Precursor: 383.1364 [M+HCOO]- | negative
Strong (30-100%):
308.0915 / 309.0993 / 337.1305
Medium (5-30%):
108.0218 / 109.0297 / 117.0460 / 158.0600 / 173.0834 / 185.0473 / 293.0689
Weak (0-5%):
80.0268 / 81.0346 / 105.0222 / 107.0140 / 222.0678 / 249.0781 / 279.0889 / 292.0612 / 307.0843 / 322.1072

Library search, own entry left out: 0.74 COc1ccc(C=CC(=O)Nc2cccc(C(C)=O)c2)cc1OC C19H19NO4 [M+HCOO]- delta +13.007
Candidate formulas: C10H20ClFN8O2 (+0.1 ppm), C18H18N4O3 (+0.9 ppm), C11H24ClN6O2P (-1.5 ppm), C12H19N8O2P (+4.0 ppm), C17H23ClN2O3 (-4.5 ppm); 27 CHNOPSFCl formulas within 5 ppm
Which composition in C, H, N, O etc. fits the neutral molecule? C18H18N4O3
Key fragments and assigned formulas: 337.1305 C18H17N4O3-; 309.0993 C16H13N4O3-; 307.0843 C16H11N4O3-; 293.0689 C15H9N4O3-; 185.0473 C9H5N4O-
Losses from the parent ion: CH2O2 (formic acid from the adduct) to 337.1305
Which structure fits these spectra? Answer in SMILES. CCOc1ccc(C(=O)Nc2cccc(-c3ncn[nH]3)c2)cc1OC
Which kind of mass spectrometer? Orbitrap ID-X, MSn scans merged into one pseudo-MS2
Energy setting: stepped or merged NCE 15/20/40/60
